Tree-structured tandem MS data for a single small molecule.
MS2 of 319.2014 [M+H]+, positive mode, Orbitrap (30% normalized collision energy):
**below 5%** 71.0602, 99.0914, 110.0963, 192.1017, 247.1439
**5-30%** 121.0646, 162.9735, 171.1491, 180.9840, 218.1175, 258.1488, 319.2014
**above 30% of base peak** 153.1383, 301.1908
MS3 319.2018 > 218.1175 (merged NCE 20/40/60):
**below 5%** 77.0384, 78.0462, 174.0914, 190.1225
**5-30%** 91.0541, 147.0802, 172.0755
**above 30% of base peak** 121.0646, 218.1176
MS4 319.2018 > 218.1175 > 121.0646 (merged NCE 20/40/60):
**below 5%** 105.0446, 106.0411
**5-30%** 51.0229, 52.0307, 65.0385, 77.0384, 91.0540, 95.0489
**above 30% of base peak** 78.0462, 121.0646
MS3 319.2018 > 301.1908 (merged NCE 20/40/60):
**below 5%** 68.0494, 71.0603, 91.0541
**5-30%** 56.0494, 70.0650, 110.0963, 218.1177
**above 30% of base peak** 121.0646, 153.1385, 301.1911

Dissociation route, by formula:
C18H27N2O3+ -(C5H11NO)-> C13H16NO2+ -(C5H7NO)-> C8H9O+
C18H27N2O3+ -(H2O)-> C18H25N2O2+
Chemical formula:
C18H26N2O3
Which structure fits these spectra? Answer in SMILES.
COc1ccc(CC(=O)N2CCN(CC(O)C3CC3)CC2)cc1
